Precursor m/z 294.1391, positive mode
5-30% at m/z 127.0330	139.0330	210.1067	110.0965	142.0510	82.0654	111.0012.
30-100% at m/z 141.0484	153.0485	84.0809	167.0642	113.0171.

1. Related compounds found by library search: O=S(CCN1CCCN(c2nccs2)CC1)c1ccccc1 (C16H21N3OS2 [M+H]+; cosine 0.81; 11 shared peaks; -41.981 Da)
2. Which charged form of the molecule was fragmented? [M+H]+
3. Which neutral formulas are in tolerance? C10H20FN5O2S (-1.2 ppm), C13H19N5OS (+2.7 ppm), C10H17F6N3 (-2.9 ppm), C12H23NO5S (+7.3 ppm), C7H19ClF3N7 (-8.3 ppm); 22 CHNOPSFCl formulas within 10 ppm
4. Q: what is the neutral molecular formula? C13H19N5OS
5. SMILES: Cc1nc(C(C)N2CCCN(c3nccs3)CC2)no1
6. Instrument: Bruker timsTOF Pro 2
7. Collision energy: 40 eV
8. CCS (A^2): 160.4
